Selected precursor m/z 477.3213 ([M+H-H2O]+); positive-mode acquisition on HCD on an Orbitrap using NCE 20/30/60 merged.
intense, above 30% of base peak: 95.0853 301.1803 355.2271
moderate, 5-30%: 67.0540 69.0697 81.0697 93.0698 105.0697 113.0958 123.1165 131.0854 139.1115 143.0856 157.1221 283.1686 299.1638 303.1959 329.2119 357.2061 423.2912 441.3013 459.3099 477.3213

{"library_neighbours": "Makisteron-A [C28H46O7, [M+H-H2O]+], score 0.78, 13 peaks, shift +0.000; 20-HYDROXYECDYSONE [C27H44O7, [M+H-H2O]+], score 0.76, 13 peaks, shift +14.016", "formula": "C28H46O7", "rdbe": "6", "class": "Lipids and lipid-like molecules > Steroids and steroid derivatives > Bile acids, alcohols and derivatives", "np_class": "Terpenoids > Steroids", "smiles": "CC(C)C(C)(O)CC(O)C(C)(O)C1CCC2(O)C3=CC(=O)C4CC(O)C(O)CC4(C)C3CCC12C", "name": "Panuosterone", "reported_from": "Tapinella panuoides"}
